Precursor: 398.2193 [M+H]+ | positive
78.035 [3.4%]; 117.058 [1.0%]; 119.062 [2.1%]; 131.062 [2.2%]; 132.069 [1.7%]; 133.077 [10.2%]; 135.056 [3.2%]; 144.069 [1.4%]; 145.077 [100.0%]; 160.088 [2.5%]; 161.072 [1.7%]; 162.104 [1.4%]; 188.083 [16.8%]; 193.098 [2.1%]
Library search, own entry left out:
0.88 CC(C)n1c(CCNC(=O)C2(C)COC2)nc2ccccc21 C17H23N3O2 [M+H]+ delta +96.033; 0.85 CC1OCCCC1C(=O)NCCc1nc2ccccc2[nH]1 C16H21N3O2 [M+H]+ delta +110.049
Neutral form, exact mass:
397.2114
Elemental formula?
C21H27N5O3
Exercise: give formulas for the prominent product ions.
188.083 C10H10N3O+; 145.077 C9H9N2+; 135.056 C7H7N2O+; 133.077 C8H9N2+
SMILES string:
COCCn1nc2c(c1C(=O)NCc1c(C)nc3ccccn13)CC(C)OC2C
Instrument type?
Bruker timsTOF Pro 2
Collision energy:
60 eV
Collision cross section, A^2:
201.4
